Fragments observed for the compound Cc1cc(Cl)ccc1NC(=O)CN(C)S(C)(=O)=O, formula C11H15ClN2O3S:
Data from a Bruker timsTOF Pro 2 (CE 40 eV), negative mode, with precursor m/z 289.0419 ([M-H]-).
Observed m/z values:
MZ abundance ion
63.963 23 O2S-
78.987 74 CH3O2S-
140.027 1000 C7H7ClN-
148.007 44 C4H6NO3S-
150.012 40 C8H5ClN-
163.019 25 C4H7N2O3S-
193.054 135 C10H10ClN2-
211.065 513 C10H12ClN2O-
Ion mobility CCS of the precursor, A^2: 163.6
